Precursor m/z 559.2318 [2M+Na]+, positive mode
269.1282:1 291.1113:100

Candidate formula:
C16H16N2O2
What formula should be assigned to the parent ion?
C32H32N4NaO4+
Identify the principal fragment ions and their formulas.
291.1113 C16H16N2NaO2+
Instrument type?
Bruker timsTOF Pro 2
CE:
40 eV
Collision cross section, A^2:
237.5
